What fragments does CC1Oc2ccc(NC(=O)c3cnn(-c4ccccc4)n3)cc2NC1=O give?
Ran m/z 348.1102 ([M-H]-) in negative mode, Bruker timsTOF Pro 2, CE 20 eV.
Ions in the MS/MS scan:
92.0517 | 27; 117.0458 | 5; 144.0570 | 52; 203.0467 | 57; 348.1119 | 100
CCS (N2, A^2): 191.6
